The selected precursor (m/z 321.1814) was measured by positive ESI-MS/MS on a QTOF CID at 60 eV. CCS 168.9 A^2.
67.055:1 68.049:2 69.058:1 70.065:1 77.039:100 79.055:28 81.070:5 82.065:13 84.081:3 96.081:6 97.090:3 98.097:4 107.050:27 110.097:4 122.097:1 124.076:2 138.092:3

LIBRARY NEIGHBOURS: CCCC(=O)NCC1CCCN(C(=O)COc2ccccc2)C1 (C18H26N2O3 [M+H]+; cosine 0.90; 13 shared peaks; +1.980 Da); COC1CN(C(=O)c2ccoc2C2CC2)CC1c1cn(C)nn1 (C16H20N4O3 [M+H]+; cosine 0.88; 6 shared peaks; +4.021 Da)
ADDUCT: [M+H]+
FORMULA: C17H24N2O4
SMILES: C(=O)(COc1ccccc1)N1CCCC(N(C)CC(=O)O)CC1
NAME: 2-{methyl[1-(2-phenoxyacetyl)azepan-4-yl]amino}acetic acid
